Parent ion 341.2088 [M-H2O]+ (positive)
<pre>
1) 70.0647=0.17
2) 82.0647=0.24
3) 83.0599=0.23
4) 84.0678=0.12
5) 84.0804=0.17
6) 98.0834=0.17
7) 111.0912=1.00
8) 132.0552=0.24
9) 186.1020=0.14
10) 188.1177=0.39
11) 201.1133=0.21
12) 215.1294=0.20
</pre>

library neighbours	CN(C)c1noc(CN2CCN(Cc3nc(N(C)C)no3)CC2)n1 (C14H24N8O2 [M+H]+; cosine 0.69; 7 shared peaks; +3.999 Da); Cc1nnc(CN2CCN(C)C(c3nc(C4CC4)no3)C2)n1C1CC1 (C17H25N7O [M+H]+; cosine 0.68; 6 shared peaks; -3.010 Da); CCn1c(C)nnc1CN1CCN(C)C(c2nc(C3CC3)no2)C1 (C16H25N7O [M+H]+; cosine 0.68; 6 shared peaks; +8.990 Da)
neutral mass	359.2209
candidate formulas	C16H33F3NO2P (-0.5 ppm), C10H27F2N9O3 (-1.6 ppm), C20H29N3O3 (-2.7 ppm); 15 CHNOPSFCl formulas within 5 ppm
formula	C20H29N3O3
smiles	c1ccc2c(cnn2C2CCCCO2)c1CC(C)NC(=O)OC(C)(C)C
instrument	Orbitrap ID-X
collision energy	60% (normalized)
